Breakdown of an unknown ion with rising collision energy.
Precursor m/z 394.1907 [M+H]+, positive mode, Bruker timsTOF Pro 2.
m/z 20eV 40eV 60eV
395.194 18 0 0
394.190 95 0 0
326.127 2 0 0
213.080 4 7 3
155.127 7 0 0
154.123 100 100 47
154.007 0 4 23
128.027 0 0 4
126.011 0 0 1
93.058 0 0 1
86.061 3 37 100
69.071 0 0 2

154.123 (C9H16NO+) is most intense at low collision energy but is overtaken by 86.061 (C4H8NO+) at high collision energy.
- Top-ranked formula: C20H28ClN3O3
- Which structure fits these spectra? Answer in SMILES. CCCNC(=O)c1ccc(NC(=O)C2COCCN2CC2CCC2)cc1Cl
